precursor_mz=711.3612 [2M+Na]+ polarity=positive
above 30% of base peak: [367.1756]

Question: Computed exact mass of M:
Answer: 344.1848
Question: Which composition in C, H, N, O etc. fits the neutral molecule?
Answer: C18H24N4O3
Question: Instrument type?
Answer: Bruker timsTOF Pro 2
Question: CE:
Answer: 40 eV
Question: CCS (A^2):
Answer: 257.3
